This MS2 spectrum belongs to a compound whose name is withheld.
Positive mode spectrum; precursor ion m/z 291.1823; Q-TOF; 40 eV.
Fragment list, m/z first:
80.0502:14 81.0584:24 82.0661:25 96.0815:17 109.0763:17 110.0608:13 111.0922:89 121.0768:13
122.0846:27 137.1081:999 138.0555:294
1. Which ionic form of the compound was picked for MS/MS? [M+H]+
2. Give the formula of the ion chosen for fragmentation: C15H23N4O2+
3. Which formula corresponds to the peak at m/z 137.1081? C8H13N2+
4. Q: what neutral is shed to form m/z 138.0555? C8H15N3
5. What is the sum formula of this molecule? C15H22N4O2
6. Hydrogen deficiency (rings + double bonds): 7
7. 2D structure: Cc1nn(C)c(C)c1C(C)NC(=O)c1ncoc1C(C)C
